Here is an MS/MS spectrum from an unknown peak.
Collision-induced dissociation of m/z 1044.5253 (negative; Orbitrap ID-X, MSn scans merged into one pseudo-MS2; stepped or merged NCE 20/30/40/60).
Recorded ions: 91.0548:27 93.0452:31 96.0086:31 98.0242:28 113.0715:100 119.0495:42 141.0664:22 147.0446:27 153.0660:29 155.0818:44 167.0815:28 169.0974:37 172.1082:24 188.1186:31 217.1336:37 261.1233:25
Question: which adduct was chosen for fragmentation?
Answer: [M-H]-
Question: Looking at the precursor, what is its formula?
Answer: C50H70N13O12-
Question: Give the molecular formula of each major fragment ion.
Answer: 217.1336 C13H17N2O-, 147.0446 C9H7O2-, 98.0242 C4H4NO2-, 96.0086 C4H2NO2-, 91.0548 C7H7-
Question: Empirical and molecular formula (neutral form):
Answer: C50H71N13O12
Question: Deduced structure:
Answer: CCC(C)C(NC(=O)C(Cc1ccc(O)cc1)NC(=O)C(NC(=O)C(CCCN=C(N)N)NC(=O)C(N)CC(=O)O)C(C)C)C(=O)NC(Cc1cnc[nH]1)C(=O)N1CCCC1C(=O)NC(Cc1ccccc1)C(=O)O
Question: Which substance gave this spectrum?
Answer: Angiotensin ii
